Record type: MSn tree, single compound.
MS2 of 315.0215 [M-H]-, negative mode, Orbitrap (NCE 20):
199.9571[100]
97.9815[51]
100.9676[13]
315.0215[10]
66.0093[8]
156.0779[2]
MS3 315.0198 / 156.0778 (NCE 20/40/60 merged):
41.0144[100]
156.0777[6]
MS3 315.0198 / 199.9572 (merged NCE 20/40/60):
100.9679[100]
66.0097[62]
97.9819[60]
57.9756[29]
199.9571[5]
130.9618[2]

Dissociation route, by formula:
C8H10F3N4O2S2-, minus C5H9NO2 gives C3HF3N3S2-
Proposed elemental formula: C8H11F3N4O2S2. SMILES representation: CC(CO)CNC(=O)Nc1nnc(SC(F)(F)F)s1.
